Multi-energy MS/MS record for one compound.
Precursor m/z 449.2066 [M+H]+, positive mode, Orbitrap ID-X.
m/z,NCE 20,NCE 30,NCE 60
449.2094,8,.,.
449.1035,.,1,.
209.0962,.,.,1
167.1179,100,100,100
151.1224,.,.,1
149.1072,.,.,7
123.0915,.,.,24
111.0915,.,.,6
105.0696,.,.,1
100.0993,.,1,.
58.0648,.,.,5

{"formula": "C26H28N2O5", "smiles": "Cc1cc(C)cc(Oc2coc3cc(OCC(O)Cn4nc(C)c(C)c4C)ccc3c2=O)c1"}
